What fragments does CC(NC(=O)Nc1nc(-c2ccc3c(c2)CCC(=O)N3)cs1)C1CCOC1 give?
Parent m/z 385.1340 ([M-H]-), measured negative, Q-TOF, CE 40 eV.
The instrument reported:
217.0443 [1000] [C11H9N2OS-]
244.0556 [218] [C12H10N3OS-]
189.0134 [90]
184.0636 [69]
171.0568 [67]
183.0567 [39]
190.0335 [39]
CCS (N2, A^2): 206.3
